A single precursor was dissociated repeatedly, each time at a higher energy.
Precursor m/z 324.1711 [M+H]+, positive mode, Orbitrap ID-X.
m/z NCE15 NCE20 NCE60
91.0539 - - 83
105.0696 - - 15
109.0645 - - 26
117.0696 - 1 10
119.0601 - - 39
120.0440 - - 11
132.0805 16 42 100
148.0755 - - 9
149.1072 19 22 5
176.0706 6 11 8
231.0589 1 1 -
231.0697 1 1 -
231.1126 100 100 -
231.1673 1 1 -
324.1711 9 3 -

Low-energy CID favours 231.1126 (C13H15N2O2+), whereas high-energy CID favours 132.0805 (C9H10N+).
Formula: C19H21N3O2
Smiles: CC(=NNC(=O)CCC(=O)Nc1ccccc1)c1ccc(C)cc1
